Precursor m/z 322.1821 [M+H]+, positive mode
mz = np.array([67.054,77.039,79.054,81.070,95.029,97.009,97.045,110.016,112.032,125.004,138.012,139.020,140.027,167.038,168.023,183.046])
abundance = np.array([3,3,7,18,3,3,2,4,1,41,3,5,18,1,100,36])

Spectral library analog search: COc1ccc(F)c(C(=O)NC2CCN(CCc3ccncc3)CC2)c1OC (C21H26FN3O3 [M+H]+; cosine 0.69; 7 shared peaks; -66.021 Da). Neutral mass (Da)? 321.1740. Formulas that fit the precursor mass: C18H24FNO3 (+2.5 ppm), C18H27NO2S (-4.4 ppm), C11H21F2N7O2 (+7.3 ppm); 21 CHNOPSFCl formulas within 10 ppm. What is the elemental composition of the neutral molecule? C18H24FNO3. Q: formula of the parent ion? C18H25FNO3+. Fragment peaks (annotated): 183.046 C9H8FO3+; 140.027 C7H5FO2+; 81.070 C6H9+. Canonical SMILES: COc1ccc(F)c(OC)c1C(=O)NC1CC2CCCC(C2)C1. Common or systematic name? N-{bicyclo[3.3.1]nonan-3-yl}-3-fluoro-2,6-dimethoxybenzamide. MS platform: Bruker timsTOF Pro 2. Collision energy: 60 eV. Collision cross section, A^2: 176.7.
